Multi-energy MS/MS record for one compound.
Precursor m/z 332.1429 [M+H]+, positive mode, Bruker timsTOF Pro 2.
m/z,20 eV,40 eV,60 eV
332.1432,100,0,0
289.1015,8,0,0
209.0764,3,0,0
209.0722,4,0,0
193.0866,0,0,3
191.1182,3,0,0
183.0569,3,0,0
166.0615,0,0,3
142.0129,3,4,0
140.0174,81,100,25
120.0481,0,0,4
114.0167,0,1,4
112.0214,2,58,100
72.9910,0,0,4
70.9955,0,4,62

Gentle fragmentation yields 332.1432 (C17H22N3O2S+) as the main ion, while stronger fragmentation makes 112.0214 (C5H6NS+) the main ion.
formula: C17H21N3O2S
smiles: COc1ccccc1N1CCN(C(=O)c2sc(C)nc2C)CC1
name: 1-(2,4-dimethyl-1,3-thiazole-5-carbonyl)-4-(2-methoxyphenyl)piperazine
